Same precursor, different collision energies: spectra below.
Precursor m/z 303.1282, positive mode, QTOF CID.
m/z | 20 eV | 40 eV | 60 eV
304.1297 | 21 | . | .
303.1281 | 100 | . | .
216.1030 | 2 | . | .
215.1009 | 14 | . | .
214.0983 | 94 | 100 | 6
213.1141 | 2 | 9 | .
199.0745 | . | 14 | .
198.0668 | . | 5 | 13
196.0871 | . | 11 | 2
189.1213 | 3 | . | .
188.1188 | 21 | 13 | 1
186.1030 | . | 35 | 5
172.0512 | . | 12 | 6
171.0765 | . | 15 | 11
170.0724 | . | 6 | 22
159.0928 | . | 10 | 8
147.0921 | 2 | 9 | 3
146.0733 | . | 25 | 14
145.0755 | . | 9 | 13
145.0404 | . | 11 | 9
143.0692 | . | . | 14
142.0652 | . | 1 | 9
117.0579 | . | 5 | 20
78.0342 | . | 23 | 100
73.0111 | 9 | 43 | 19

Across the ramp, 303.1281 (C15H19N4OS+) is the base peak at the low end and 78.0342 (C5H4N+) at the high end.
Adduct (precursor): [M+H]+. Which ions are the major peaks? 214.0983 C12H12N3O+; 199.0745 C11H9N3O+; 198.0668 C11H8N3O+; 196.0871 C12H10N3+; 188.1188 C11H14N3+; 186.1030 C11H12N3+; 172.0512 C9H6N3O+; 170.0724 C10H8N3+. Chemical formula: C15H18N4OS. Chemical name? 5-(propan-2-yl)-1-(pyridin-2-yl)-N-(thietan-3-yl)-1H-pyrazole-4-carboxamide. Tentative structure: CC(C)c1c(C(=O)NC2CSC2)cnn1-c1ccccn1.
